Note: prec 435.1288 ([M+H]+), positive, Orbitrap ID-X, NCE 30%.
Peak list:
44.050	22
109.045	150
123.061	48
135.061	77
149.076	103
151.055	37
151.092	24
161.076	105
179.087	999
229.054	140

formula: C22H21ClF2N2O3
diagnostic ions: 109.045 = fluorobenzyl
smiles: N(C(=O)C1(c2ccc(F)cc2)CCOCC1)C1CCN(c2ccc(Cl)c(F)c2)C1=O
